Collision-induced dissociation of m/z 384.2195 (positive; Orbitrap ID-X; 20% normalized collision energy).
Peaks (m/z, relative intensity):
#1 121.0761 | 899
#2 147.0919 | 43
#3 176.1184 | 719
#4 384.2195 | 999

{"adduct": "[M+H]+", "candidate_formulas": "C15H34ClN5O2S (+0.1 ppm), C21H26FN5O (+0.2 ppm), C13H28ClF2N9 (-0.5 ppm), C17H31F2NO6 (+0.7 ppm), C16H35ClN3O3P (+4.6 ppm); 23 CHNOPSFCl formulas within 5 ppm", "formula": "C21H26FN5O", "precursor_ion": "C21H27FN5O+", "fragments": "176.1184 C10H14N3+; 147.0919 C9H11N2+; 121.0761 C7H9N2+", "groups": "amide, tertiary amine, aniline nitrogen, benzene ring, pyridine, piperazine, aryl fluoride", "smiles": "CN1CCCN(C(=O)CN2CCN(c3ccccn3)CC2)c2ccc(F)cc21"}
